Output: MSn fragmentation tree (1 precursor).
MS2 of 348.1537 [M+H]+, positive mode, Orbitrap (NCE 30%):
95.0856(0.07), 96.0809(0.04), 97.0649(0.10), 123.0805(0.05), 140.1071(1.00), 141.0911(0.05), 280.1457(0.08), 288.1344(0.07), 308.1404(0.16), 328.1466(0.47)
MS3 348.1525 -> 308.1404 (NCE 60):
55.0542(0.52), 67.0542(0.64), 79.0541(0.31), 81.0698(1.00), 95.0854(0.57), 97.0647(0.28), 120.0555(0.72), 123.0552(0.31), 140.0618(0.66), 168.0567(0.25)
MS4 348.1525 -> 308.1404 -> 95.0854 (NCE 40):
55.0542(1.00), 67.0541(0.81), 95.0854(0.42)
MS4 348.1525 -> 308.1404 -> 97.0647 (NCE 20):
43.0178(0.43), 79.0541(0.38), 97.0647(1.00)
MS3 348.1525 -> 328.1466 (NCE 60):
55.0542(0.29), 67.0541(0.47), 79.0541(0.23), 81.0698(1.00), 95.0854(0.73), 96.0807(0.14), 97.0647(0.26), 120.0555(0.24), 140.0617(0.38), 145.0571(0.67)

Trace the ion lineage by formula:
C15H21F3N3O3+ -(F2H2)-> C15H19FN3O3+ -(C8H8FN3O3)-> C7H11+
C15H21F3N3O3+ -(F2H2)-> C15H19FN3O3+ -(C9H10FN3O2)-> C6H9O+
C15H21F3N3O3+ -(FH)-> C15H20F2N3O3+
FORMULA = C15H20F3N3O3
SMILES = Cn1cc(CC(=O)N2CCCC(CCC(=O)O)C2)c(C(F)(F)F)n1
